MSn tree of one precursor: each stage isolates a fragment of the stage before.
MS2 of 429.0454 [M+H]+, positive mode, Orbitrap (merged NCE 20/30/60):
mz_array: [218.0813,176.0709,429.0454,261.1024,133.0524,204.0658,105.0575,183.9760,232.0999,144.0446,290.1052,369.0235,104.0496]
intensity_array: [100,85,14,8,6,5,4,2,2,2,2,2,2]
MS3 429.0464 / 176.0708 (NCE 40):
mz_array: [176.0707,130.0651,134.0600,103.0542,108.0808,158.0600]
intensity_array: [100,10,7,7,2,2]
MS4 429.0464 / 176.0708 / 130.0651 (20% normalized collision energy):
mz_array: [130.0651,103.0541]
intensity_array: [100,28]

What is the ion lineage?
C20H18BrN2O4+, minus C10H8BrNO2 gives C10H10NO2+, minus CH2O2 gives C9H8N+
formula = C20H17BrN2O4
smiles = COC(=O)c1cc(OCC(=O)Nc2ccc(Br)cc2)c2cc(C)ccc2n1
